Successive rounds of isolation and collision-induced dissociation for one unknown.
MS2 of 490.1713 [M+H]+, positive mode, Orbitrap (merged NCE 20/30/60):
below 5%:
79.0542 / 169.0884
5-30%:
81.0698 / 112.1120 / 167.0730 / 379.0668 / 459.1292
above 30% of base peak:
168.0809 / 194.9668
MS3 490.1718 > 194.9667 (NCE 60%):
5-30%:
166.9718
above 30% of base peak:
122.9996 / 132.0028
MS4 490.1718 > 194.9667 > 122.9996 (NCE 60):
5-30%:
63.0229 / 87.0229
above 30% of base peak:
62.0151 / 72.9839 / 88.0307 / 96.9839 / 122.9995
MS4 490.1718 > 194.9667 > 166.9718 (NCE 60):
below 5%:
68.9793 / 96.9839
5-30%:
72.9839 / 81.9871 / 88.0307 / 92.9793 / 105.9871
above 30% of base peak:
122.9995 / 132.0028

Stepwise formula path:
C28H29ClN3OS+ -(C19H25N3)-> C9H4ClOS+ -(CO)-> C8H4ClS+
FORMULA: C28H28ClN3OS
CLASS: Pyridines and derivatives / Phenylpyridines
SMILES: CNC1CCC(N(Cc2cccc(-c3ccncc3)c2)C(=O)c2sc3ccccc3c2Cl)CC1
